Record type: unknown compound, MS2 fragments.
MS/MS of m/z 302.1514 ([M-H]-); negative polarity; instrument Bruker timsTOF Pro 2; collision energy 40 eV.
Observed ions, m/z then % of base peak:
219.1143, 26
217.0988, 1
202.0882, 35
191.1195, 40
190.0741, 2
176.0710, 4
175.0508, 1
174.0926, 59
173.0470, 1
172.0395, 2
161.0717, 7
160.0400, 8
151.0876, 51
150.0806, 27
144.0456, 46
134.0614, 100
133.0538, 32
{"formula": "C16H21N3O3", "smiles": "C=CCNC(=O)NC(C)c1ccc2c(c1)OC(CC)C(=O)N2"}
